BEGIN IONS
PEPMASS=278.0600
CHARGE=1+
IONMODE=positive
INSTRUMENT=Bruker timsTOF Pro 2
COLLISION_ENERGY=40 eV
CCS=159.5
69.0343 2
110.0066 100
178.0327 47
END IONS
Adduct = [M+H]+
Formula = C12H11N3O3S
Precursor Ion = C12H12N3O3S+
Groups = thiophene
Smiles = Cc1oc(-c2cccs2)nc1Cn1c(C)noc1=O
Name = 3-methyl-4-{[5-methyl-2-(thiophen-2-yl)-1,3-oxazol-4-yl]methyl}-4,5-dihydro-1,2,4-oxadiazol-5-one
